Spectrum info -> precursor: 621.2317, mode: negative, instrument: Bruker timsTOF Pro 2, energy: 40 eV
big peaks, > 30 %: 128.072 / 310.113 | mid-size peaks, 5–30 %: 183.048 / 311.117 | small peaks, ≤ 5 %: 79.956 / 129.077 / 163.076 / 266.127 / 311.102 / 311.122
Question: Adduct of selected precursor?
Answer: [2M-H]-
Question: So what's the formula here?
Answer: C15H21NO4S
Question: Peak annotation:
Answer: 310.113 C15H20NO4S-; 183.048 C9H11O2S-; 128.072 C6H10NO2-
Question: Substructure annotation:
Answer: carboxylic acid; sulfonamide; benzene ring
Question: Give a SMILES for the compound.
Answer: CCc1ccc(CS(=O)(=O)N(CC(=O)O)C2CCC2)cc1
Question: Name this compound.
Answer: 2-[N-cyclobutyl(4-ethylphenyl)methanesulfonamido]acetic acid
